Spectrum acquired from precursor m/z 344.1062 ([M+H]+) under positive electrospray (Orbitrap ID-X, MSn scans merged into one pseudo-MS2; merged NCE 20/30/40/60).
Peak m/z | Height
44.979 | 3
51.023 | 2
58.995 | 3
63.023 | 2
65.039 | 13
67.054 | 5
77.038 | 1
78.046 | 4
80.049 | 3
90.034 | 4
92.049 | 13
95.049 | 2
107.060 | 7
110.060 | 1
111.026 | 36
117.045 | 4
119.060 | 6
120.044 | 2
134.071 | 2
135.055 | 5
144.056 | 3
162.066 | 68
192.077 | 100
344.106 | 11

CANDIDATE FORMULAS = C17H17N3O3S (-0.4 ppm), C9H21N5O5S2 (+1.5 ppm), C19H18ClNO3 (+4.1 ppm); 38 CHNOPSFCl formulas within 5 ppm
FORMULA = C17H17N3O3S
FRAGMENTS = 192.077 C9H10N3O2+, 162.066 C8H8N3O+, 111.026 C6H7S+, 92.049 C6H6N+, 90.034 C6H4N+
SMILES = Cc1ccc(CCc2nc(-c3cc4c([nH]c3=O)CCOC4)no2)s1
